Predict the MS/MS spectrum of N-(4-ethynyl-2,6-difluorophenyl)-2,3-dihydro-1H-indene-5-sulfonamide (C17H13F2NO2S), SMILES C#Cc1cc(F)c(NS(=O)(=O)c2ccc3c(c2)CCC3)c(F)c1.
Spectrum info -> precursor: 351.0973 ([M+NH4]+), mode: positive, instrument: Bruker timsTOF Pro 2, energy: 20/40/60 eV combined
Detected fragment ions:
MEDIUM: 160.112,128.985,219.059,265.111
LARGE: 117.070,270.110,153.040,194.052
CCS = 266.4
